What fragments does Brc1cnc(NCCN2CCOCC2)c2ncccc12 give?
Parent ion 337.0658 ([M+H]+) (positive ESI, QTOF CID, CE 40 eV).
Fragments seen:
mz 114.092 intens 13 "C6H12NO+"
mz 171.079 intens 2
mz 208.972 intens 10 "C8H6BrN2+"
mz 222.987 intens 6
mz 234.974 intens 8
mz 249.998 intens 100 "C10H9BrN3+"
Collision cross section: 165.8
